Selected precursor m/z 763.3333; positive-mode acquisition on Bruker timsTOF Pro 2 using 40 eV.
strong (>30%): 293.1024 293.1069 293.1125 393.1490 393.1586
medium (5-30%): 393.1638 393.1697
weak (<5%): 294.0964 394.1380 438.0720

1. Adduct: [2M+Na]+
2. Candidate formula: C18H24F2N2O4
